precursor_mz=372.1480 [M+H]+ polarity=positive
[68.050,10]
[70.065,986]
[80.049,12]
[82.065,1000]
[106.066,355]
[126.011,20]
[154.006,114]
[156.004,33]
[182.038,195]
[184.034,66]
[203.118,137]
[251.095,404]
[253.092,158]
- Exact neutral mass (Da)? 371.1401
- Which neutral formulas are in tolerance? C13H21F4N5OS (+1.2 ppm), C20H22ClN3O2 (+1.8 ppm), C12H26ClN5O4S (+3.6 ppm), C14H29NO6S2 (-7.8 ppm); 76 CHNOPSFCl formulas within 10 ppm
- State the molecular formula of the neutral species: C20H22ClN3O2
- Main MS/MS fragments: 251.095 C13H16ClN2O+; 203.118 C12H15N2O+; 182.038 C9H9ClNO+; 154.006 C7H5ClNO+; 106.066 C7H8N+; 82.065 C5H8N+; 70.065 C4H8N+
- Are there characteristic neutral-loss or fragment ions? 70.065 = pyrrolinium (proline/pyrrolidine immonium)
- In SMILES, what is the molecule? O=C(CCN1CCCC1C(=O)Nc1ccccc1)Nc1cccc(Cl)c1
- Record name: 1-{2-[(3-chlorophenyl)carbamoyl]ethyl}-N-phenylpyrrolidine-2-carboxamide
- MS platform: Bruker timsTOF Pro 2
- CE: 40 eV
- Collision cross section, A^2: 190.8
